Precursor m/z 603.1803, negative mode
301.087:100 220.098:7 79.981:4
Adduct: [2M-H]-
Formula: C12H18N2O5S
Fragments: 220.098 C12H14NO3-, 79.981 H2NO2S-
Groups: amide, sulfonamide, furan
Smiles: Cc1oc(S(N)(=O)=O)cc1C(=O)NC1(C)CCCOC1
Instrument: Bruker timsTOF Pro 2
Collision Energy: 40 eV
Ccs: 226.9
